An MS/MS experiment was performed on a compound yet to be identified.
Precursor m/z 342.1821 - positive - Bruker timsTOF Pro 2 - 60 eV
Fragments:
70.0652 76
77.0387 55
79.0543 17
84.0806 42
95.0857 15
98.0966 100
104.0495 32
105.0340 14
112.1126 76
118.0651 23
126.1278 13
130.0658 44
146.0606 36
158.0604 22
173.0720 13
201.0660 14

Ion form [M+H]+; neutral M computed as 342.1821 - 1.0073 = 341.1748.
Of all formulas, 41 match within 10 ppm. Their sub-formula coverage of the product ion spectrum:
C12H23N9OS +0.6 ppm, 100%
C19H23N3O3 +2.6 ppm, 100%
C13H24N7O2P +5.6 ppm, 98%
C12H20FN9O2 +7.1 ppm, 98%
C14H21F2N7O -8.0 ppm, 98%
Fragment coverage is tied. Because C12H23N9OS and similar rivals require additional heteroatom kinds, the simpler C19H23N3O3 is chosen (+2.6 ppm; RDBE 10).
Formulas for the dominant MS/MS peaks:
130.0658 C9H8N+, loss of C10H16N2O3
112.1126 C7H14N+, loss of C12H10N2O3
98.0966 C6H12N+, loss of C13H12N2O3
77.0387 C6H5+, loss of C13H19N3O3; phenyl
70.0652 C4H8N+, loss of C15H16N2O3
Parts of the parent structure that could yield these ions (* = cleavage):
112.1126 *N1C(C)CCCC1C
77.0387 *c1cccc(*)c1
Result: 1-(2,6-dimethylpiperidin-1-yl)-2-[3-(pyrimidin-2-yloxy)phenoxy]ethan-1-one | C19H23N3O3 | CC1CCCC(C)N1C(=O)COc1cccc(Oc2ncccn2)c1
